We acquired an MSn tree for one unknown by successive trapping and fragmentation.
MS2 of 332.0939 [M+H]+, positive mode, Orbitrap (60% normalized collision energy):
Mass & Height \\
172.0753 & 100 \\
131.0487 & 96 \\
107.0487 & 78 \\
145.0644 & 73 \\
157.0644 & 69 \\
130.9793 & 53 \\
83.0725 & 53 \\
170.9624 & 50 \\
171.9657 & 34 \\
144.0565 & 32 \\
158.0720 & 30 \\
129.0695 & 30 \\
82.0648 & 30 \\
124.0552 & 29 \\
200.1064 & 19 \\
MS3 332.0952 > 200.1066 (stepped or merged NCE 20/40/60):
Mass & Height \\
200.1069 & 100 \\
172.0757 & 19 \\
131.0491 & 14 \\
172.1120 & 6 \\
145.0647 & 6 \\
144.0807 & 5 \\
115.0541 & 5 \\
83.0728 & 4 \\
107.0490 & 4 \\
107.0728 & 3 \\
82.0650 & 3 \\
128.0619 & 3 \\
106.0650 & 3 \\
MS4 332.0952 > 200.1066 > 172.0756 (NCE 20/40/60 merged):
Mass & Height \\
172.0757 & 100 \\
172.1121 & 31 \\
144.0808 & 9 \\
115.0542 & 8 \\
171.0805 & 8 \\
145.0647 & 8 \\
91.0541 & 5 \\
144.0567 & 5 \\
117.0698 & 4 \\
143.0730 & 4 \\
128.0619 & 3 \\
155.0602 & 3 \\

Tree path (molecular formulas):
C17H18NO4S+ -(C4H4O3S)-> C13H14NO+ -(C2H4)-> C11H10NO+
Q: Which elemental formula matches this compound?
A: C17H17NO4S
Q: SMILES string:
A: O=S(=O)(c1ccoc1)N1CCCC2(C=Cc3ccccc3O2)C1
